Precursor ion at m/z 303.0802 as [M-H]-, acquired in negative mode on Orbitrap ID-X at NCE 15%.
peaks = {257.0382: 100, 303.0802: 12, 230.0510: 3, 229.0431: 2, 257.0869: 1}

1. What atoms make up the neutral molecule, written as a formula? C15H16N2O3S
2. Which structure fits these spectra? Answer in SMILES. CCOC(=O)C(Sc1nc(=O)cc(C)[nH]1)c1ccccc1
3. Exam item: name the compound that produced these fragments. ETHYL 2-[(4-HYDROXY-6-METHYLPYRIMIDIN-2-YL)SULFANYL]-2-PHENYLACETATE
